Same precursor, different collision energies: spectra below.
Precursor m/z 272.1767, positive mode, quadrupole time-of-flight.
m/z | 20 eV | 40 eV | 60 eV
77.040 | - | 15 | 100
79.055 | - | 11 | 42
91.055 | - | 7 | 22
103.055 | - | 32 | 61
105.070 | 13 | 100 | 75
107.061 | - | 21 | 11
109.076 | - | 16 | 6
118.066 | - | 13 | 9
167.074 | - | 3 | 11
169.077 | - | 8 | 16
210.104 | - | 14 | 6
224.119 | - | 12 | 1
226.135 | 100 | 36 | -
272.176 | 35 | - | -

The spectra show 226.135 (C14H16N3+) as the strongest signal at low energy, with 77.040 (C6H5+) taking its place at high energy.
Adduct: [M+H]+
Fragments: 226.135 C14H16N3+; 224.119 C14H14N3+; 210.104 C13H12N3+; 118.066 C8H8N+; 109.076 C6H9N2+; 107.061 C6H7N2+; 105.070 C8H9+; 103.055 C8H7+
Formula: C16H21N3O
Smiles: Cc1nnc(NCc2ccccc2COCC)cc1C
Name: N-{[2-(ethoxymethyl)phenyl]methyl}-5,6-dimethylpyridazin-3-amine
